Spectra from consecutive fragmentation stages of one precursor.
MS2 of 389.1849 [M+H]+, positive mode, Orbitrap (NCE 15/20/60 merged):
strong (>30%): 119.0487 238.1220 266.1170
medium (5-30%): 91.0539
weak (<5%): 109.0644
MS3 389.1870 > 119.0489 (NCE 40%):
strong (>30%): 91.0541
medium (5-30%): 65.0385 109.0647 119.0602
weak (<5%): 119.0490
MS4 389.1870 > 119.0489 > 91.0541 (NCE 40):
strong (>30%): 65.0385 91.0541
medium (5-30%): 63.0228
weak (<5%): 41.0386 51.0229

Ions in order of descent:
C24H25N2O3+ -(C16H18N2O2)-> C8H7O+ -(CO)-> C7H7+
Formula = C24H24N2O3
Smiles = COc1ccc(NC(=O)C(Cc2ccccc2)NC(=O)c2ccc(C)cc2)cc1
